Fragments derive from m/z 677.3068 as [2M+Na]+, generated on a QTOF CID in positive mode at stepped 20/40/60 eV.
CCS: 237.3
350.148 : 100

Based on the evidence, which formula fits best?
C18H21N3O3
